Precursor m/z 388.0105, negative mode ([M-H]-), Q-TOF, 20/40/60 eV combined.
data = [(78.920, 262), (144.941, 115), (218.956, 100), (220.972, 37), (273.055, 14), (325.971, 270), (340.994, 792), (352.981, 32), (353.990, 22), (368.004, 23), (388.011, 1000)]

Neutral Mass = 389.0175
Formula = C17H13BrFN3O2
Fragments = 340.994 C16H10BrN2O2-, 144.941 C3H2BrN2-, 78.920 Br-
Diagnostic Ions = 78.920 = bromide
Rdbe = 12
Groups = amide, methoxy, benzene ring, pyrazole, aryl fluoride, aryl bromide
Name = 3-(4-bromo-1H-pyrazol-1-yl)-N-(2-fluoro-5-methoxyphenyl)benzamide
Smiles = COc1ccc(F)c(NC(=O)c2cccc(-n3cc(Br)cn3)c2)c1
